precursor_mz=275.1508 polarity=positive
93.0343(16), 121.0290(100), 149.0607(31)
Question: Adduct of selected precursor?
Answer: [M+H]+
Question: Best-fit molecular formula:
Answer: C14H18N4O2
Question: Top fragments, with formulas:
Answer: 149.0607 C9H9O2+; 121.0290 C7H5O2+; 93.0343 C6H5O+
Question: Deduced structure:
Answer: CCOc1ccc(C(=O)N(C)Cc2ncnn2C)cc1
Question: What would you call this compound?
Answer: 4-ethoxy-N-methyl-N-[(1-methyl-1H-1,2,4-triazol-5-yl)methyl]benzamide
Question: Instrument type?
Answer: Bruker timsTOF Pro 2
Question: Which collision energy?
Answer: 40 eV
Question: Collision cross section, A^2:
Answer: 167.6
